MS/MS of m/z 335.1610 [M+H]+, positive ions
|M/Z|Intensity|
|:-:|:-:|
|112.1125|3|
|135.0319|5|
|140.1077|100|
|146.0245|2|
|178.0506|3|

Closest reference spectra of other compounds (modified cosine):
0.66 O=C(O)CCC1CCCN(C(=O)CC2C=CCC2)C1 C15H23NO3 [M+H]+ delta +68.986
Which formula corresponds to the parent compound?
C17H22N2O5
Molecular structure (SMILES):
c1(NC(=O)OC)cccc(C(=O)OCCN2CCCCCC2=O)c1
Instrument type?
Bruker timsTOF Pro 2
Energy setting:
20/40/60 eV combined
Collision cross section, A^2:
171.1
